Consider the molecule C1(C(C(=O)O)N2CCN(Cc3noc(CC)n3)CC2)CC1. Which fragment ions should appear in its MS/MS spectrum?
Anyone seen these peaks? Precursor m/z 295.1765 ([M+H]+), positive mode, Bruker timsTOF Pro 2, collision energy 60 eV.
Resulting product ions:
#M/Z;relative abundance;assignment
98.0841;1.00;C5H10N2+
83.0611;0.50;C4H7N2+
97.0765;0.31;C5H9N2+
82.0658;0.07;C5H8N+
70.0658;0.06;C4H8N+
108.0815;0.05;C7H10N+
84.0689;0.04;C4H8N2+
95.0611;0.03;C5H7N2+
Collision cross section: 171.3
